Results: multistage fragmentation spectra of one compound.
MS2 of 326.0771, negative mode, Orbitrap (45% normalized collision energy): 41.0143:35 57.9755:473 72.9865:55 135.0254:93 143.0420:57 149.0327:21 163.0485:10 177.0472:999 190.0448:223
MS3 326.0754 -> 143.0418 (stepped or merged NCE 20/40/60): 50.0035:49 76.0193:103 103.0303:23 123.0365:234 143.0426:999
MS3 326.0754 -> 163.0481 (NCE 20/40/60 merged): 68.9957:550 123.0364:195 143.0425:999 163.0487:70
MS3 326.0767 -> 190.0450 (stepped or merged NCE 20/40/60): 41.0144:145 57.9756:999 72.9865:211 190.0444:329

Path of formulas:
C17H13FN3OS- -(C8H5FO)-> C9H8N3S-
Note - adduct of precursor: [M-H]-. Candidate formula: C17H14FN3OS. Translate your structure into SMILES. Cc1ccccc1-c1nnc(NC(=O)Cc2ccc(F)cc2)s1. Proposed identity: 2-(4-fluorophenyl)-N-[5-(2-methylphenyl)-1,3,4-thiadiazol-2-yl]acetamide.
